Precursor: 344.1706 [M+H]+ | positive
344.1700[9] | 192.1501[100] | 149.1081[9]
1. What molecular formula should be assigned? C15H20F3N5O
2. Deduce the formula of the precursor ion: C15H21F3N5O+
3. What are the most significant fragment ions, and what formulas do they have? 192.1501 C11H18N3+
4. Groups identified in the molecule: tertiary amine; piperidine; pyrazole; trifluoromethyl
5. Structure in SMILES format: CCn1cc(C2CCN(Cc3nc(CC(F)(F)F)no3)CC2)cn1
6. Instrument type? Bruker timsTOF Pro 2
7. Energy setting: 20 eV
8. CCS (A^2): 184.1
